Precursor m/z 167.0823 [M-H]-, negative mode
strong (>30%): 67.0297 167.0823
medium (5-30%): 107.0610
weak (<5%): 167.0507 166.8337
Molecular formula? C8H12N2O2
What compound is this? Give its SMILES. CC(C)C(C(=O)O)n1ccnc1
Instrument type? Orbitrap ID-X, MSn scans merged into one pseudo-MS2
Which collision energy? merged NCE 20/30/40/60
